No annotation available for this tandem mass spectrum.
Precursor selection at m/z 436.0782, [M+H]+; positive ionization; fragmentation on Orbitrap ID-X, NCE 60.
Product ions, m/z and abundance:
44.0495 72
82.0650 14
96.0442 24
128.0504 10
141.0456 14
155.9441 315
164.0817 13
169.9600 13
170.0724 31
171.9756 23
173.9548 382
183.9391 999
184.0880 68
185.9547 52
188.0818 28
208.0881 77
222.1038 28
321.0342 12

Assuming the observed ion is [M+H]+, M is 436.0782 - 1.0073 = 435.0709 Da.
Elemental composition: C18H19BrFN5O2, +0.7 ppm, RDBE 11.
With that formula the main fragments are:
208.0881 C10H11FN3O+, loss of C8H9BrN2O
185.9547 C6H5BrNO+, loss of C12H15FN4O
184.0880 C8H11FN3O+, loss of C10H9BrN2O
183.9391 C6H3BrNO+, loss of C12H17FN4O
170.0724 C7H9FN3O+, loss of C11H11BrN2O
155.9441 C5H3BrN+, loss of C13H17FN4O2
44.0495 C2H6N+, loss of C16H14BrFN4O2
Portions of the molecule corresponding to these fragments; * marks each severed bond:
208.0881 *C1CN(c2nc(CC)c(F)c(=O)[nH]2)CC1*
185.9547 *C(=O)c1cncc(Br)c1
184.0880 *CN(C*)c1nc(CC)c(F)c(=O)[nH]1
183.9391 *C(=O)c1cncc(Br)c1
Structure: CCc1nc(N2CC3CN(C(=O)c4cncc(Br)c4)CC3C2)[nH]c(=O)c1F (C18H19BrFN5O2).
